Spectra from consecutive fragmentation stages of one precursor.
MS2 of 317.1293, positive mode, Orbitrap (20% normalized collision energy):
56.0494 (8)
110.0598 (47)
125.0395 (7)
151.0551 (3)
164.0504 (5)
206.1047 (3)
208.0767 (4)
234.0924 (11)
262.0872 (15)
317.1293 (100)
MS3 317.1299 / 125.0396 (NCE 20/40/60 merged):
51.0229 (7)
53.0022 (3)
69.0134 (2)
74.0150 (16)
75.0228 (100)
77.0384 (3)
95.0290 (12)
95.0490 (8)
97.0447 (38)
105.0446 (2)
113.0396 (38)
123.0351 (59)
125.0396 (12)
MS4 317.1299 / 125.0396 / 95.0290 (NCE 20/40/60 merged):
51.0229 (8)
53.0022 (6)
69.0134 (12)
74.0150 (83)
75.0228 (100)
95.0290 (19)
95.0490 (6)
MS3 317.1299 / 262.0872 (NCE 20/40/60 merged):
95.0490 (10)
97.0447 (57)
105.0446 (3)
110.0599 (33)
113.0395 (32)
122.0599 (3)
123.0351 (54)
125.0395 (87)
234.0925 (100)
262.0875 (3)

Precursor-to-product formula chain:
C17H18FN2O3+, minus C10H12N2O2 gives C7H6FO+, minus CH2O gives C6H4F+
Adduct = [M+H]+
Formula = C17H17FN2O3
Smiles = Cc1cc(OC2CN(C(=O)COc3ccc(F)cc3)C2)ccn1
